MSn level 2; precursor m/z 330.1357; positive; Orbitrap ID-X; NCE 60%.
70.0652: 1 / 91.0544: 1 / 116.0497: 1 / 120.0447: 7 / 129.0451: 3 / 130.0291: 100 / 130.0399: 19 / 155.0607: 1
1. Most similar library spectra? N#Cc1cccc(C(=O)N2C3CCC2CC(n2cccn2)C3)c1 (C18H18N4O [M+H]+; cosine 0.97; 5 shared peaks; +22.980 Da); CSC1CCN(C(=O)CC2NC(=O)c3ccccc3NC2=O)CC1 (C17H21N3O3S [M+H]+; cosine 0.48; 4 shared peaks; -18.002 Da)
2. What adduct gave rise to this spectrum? [M+H]+
3. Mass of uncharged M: 329.1277
4. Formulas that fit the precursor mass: C19H15N5O (+2.3 ppm), C19H23NS2 (+3.7 ppm), C13H17F2N5O3 (-4.6 ppm); 24 CHNOPSFCl formulas within 5 ppm
5. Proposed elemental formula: C19H15N5O
6. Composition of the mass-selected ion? C19H16N5O+
7. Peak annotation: 130.0291 C8H4NO+, 120.0447 C7H6NO+
8. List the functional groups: amide; nitrile; benzene ring
9. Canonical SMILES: N#Cc1cccc(C(=O)N2CC(n3cc(-c4ccccc4)nn3)C2)c1
